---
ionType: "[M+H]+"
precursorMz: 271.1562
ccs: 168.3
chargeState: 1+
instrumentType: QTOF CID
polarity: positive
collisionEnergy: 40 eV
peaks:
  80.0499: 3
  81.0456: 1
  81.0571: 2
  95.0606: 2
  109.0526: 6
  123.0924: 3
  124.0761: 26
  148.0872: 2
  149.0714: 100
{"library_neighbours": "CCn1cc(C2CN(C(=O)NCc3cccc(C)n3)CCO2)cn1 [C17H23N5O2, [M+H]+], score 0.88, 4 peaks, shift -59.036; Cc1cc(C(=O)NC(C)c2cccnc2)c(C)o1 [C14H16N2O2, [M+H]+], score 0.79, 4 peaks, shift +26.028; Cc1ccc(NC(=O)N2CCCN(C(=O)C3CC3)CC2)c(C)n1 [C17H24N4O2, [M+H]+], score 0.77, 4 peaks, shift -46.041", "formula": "C15H18N4O", "groups": "amide, pyridine, pyrazole", "smiles": "CCc1cnccc1NC(=O)c1cc(C2CC2)n(C)n1"}
